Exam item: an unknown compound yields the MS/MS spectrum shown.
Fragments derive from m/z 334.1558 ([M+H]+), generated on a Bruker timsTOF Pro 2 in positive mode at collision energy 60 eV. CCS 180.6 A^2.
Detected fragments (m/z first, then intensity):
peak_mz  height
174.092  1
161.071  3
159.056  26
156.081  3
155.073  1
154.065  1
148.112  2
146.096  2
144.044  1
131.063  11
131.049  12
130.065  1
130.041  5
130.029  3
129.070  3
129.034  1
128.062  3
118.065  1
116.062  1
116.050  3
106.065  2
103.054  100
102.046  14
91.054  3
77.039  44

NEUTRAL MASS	333.1477
FORMULA	C20H19N3O2
SMILES	O=C(Cc1n[nH]c(=O)c2ccccc12)Nc1cccc2c1CCCC2
